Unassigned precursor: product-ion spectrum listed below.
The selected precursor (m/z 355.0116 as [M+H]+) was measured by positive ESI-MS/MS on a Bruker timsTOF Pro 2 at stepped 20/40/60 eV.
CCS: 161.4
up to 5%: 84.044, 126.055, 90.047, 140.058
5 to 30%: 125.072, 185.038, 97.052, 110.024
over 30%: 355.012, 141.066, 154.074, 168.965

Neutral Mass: 354.0038
Precursor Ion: C14H16BrN2O2S+
Fragments: 185.038 C7H9N2O2S+; 168.965 C7H6Br+; 154.074 C7H10N2O2+; 141.066 C6H9N2O2+; 125.072 C6H9N2O+; 110.024 C5H4NO2+
Formula: C14H15BrN2O2S
Rdbe: 8
Smiles: Cn1c(=O)cc(CSCc2cccc(Br)c2)n(C)c1=O
